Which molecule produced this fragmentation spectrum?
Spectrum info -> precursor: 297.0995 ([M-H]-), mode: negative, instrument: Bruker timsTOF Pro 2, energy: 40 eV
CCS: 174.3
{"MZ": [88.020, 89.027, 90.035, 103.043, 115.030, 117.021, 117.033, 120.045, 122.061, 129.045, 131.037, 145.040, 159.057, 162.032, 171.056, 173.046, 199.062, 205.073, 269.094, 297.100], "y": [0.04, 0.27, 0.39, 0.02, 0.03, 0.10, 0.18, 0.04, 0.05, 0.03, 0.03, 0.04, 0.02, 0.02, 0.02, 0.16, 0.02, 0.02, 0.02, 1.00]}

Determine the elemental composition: C15H14N4O3
Which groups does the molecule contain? amide; benzene ring; morpholine; furan
Structure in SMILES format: O=C(c1ccc2[nH]nnc2c1)N1CCOC(c2ccco2)C1
What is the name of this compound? 5-[2-(furan-2-yl)morpholine-4-carbonyl]-1H-1,2,3-benzotriazole
